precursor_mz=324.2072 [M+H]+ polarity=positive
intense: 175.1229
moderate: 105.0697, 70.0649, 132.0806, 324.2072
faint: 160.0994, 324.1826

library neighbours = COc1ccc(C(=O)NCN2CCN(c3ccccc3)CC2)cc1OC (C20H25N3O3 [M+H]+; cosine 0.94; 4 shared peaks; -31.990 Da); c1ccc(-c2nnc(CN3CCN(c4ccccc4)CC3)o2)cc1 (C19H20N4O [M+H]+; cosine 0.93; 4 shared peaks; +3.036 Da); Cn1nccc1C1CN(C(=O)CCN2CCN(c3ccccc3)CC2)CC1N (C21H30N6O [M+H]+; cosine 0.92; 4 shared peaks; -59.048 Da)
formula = C20H25N3O
fragments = 175.1229 C11H15N2+; 160.0994 C10H12N2+; 132.0806 C9H10N+; 105.0697 C8H9+; 70.0649 C4H8N+
groups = amide; tertiary amine; aniline nitrogen; benzene ring; piperazine
smiles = Cc1ccc(CNC(=O)CN2CCN(c3ccccc3)CC2)cc1
instrument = Orbitrap ID-X
collision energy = NCE 30%
